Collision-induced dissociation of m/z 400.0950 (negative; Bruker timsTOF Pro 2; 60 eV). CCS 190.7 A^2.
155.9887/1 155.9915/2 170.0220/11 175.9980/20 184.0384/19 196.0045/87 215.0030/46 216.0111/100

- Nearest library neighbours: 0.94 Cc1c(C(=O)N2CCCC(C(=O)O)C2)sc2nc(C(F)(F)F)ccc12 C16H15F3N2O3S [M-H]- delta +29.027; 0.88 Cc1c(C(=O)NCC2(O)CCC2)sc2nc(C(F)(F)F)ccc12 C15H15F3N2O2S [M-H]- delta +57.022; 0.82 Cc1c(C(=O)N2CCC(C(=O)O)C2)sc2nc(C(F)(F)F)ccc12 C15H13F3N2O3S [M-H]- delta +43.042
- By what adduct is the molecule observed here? [M-H]-
- Elemental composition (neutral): C17H18F3N3O3S
- what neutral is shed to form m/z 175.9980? C8H14F2N2O3
- Determine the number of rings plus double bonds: 9
- Predicted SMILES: Cc1c(C(=O)NCC2(C(N)=O)CCOCC2)sc2nc(C(F)(F)F)ccc12
